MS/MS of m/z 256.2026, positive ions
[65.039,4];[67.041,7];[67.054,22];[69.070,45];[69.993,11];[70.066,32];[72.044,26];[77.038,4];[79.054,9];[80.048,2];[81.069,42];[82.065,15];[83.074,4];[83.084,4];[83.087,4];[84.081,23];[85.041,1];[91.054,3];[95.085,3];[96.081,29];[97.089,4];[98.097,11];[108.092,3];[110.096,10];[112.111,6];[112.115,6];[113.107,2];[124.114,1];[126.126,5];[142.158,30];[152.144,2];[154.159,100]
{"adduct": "[M+H]+", "formula": "C13H25N3O2", "precursor_ion": "C13H26N3O2+", "rdbe": "3", "smiles": "CCCC1CCCN(CCC(=O)NC(N)=O)CC1", "instrument": "Bruker timsTOF Pro 2", "collision_energy": "60 eV", "ccs": "164.7"}
